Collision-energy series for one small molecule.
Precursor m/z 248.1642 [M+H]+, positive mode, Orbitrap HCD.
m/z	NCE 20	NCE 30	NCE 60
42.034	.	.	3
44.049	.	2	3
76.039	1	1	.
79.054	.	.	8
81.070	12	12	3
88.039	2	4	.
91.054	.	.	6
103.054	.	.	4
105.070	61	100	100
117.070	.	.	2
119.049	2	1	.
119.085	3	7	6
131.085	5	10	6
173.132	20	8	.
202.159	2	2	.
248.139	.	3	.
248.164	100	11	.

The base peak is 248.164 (C15H22NO2+) when the collision energy is low and 105.070 (C8H9+) when it is high.
Fragment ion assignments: 173.132 C13H17+; 105.070 C8H9+; 81.070 C6H9+. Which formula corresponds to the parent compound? C15H21NO2. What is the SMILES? Cc1ccc(C2C(C)CCCN2CC(=O)O)cc1.
